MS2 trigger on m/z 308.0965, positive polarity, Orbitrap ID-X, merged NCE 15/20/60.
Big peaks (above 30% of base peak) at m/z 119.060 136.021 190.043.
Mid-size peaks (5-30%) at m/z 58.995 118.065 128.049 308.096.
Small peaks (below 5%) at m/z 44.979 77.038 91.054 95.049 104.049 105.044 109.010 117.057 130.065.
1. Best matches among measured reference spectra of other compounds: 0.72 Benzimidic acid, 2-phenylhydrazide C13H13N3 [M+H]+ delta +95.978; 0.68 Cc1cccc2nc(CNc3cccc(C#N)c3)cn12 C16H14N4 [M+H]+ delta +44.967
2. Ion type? [M+H]+
3. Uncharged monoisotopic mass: 307.0892
4. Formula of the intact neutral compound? C16H13N5S
5. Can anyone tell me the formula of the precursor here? C16H14N5S+
6. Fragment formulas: 190.043 C9H8N3S+; 119.060 C7H7N2+
7. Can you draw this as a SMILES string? c1ccc(Nc2nnc(Cn3cnc4ccccc43)s2)cc1
8. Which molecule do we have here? 5-(1H-benzimidazol-1-ylmethyl)-N-phenyl-1,3,4-thiadiazol-2-amine
